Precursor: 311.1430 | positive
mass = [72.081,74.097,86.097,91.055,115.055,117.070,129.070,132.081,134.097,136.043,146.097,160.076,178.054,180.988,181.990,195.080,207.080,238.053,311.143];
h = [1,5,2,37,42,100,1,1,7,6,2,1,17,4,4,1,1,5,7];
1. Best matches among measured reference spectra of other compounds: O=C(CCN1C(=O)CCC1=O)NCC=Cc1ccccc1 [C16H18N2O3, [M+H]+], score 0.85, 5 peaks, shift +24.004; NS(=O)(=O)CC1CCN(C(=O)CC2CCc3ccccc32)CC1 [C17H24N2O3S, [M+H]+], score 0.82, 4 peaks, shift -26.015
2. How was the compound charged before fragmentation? [M+H]+
3. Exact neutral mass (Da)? 310.1351
4. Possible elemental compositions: C15H22N2O3S (+2.0 ppm), C10H17F3N6O2 (-2.5 ppm), C14H24ClFO4 (+3.3 ppm), C11H21F2N4O2P (-4.2 ppm), C15H25ClF2S (+7.6 ppm); 37 CHNOPSFCl formulas within 10 ppm
5. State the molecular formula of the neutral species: C15H22N2O3S
6. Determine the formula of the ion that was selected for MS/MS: C15H23N2O3S+
7. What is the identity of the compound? N-({bicyclo[4.2.0]octa-1,3,5-trien-7-yl}methyl)-2-(diethylsulfamoyl)acetamide
8. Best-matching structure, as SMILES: O=S(=O)(CC(=O)NCC1Cc2ccccc21)N(CC)CC
9. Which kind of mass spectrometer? Bruker timsTOF Pro 2
10. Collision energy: 20/40/60 eV combined
11. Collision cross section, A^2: 172.3
